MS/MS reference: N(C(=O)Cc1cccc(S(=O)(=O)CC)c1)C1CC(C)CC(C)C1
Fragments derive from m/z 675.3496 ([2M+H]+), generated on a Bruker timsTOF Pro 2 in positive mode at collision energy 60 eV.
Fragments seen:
LOW ABUNDANCE (up to 5%): [185.0431 / 230.0629]
LESS ABUNDANT (5 to 30%): [118.0420 [C8H6O+]]
ABUNDANT (over 30%): [69.0703 [C5H9+] / 111.1175 [C8H15+] / 183.0480 [C9H11O2S+] / 211.0427 [C10H11O3S+] / 228.0687 [C10H14NO3S+] / 338.1799 [C18H28NO3S+]]
Collision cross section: 259.3
